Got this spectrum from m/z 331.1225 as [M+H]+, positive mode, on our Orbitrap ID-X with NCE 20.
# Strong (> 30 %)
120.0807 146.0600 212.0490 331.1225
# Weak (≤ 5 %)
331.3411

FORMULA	C16H18N4O2S
RDBE	10
GROUPS	urea; benzene ring
SMILES	O=C(Nc1nnc(C2CCOCC2)s1)N1Cc2ccccc2C1
